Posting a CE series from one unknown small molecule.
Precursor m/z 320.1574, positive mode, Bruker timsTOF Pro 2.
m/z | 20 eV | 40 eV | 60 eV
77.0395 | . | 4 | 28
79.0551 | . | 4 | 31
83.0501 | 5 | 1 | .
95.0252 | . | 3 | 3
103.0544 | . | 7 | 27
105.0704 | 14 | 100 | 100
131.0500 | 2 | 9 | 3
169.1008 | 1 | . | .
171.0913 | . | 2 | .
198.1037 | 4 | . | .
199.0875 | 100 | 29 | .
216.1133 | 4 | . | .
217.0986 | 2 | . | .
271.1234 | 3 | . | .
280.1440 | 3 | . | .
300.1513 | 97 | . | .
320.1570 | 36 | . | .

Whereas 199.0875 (C12H11N2O+) is the most intense fragment under gentle conditions, 105.0704 (C8H9+) prevails under harsh ones.
adduct: [M+H]+
fragments: 300.1513 C17H19FN3O+; 199.0875 C12H11N2O+; 105.0704 C8H9+; 103.0544 C8H7+
formula: C17H19F2N3O
smiles: O=C(NCC1(C(F)F)CC1)c1ccn(CCc2ccccc2)n1
